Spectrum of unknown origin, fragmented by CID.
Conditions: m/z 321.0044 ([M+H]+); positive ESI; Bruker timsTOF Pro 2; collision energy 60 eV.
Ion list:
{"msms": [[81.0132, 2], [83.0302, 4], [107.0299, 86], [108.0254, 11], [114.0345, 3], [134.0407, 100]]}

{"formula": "C14H10BrFN2O", "smiles": "Cc1cc(Br)cn(Cc2ccc(C#N)cc2F)c1=O"}
